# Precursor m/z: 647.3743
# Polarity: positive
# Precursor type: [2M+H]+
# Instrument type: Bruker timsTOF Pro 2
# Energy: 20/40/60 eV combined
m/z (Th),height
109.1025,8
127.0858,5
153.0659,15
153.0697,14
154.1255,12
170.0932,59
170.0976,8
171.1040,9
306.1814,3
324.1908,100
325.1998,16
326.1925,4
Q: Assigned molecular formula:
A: C16H25N3O4
Q: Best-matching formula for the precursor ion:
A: C32H51N6O8+
Q: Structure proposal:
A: CC(C)c1cc(NC(=O)NC(C)C2CC(C(=O)O)C2(C)C)no1
